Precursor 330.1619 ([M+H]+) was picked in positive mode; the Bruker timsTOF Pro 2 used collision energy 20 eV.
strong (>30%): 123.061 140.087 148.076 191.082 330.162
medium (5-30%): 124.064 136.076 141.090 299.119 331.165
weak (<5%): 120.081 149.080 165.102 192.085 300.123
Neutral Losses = CH5N (methylamine) to 299.119
Formula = C18H20FN3O2
Smiles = CNC(=O)c1ccc(CNC(=O)NCCc2ccc(F)cc2)cc1
